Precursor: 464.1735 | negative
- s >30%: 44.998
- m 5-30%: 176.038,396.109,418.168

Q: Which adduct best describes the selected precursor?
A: [M+HCOO]-
Q: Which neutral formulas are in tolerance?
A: C23H22FN5O2 (-1.1 ppm), C17H27ClF5N3O (-2.3 ppm), C11H25F3N9O3P (-4.1 ppm), C15H29ClF3N5OS (+4.7 ppm); 63 CHNOPSFCl formulas within 5 ppm
Q: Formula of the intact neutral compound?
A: C23H22FN5O2
Q: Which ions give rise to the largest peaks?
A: 418.168 C23H21FN5O2-
Q: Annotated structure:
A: O=C(NCCCn1ccnc1)c1nn(-c2ccc(F)cc2)cc1OCc1ccccc1
Q: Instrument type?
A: Orbitrap ID-X
Q: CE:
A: NCE 20
